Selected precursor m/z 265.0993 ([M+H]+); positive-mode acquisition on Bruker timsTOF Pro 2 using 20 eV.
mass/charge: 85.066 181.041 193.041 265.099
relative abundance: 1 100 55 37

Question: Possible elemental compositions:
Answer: C14H17O3P (+1.9 ppm), C12H18ClFO3 (-3.1 ppm), C13H13FN2O3 (+3.8 ppm), C11H15F3N2S (+4.6 ppm), C9H17F4O2P (+6.8 ppm); 25 CHNOPSFCl formulas within 10 ppm
Question: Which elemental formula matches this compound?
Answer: C13H13FN2O3
Question: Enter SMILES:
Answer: O=c1c2c(F)ccc(O)c2cnn1C1CCOCC1
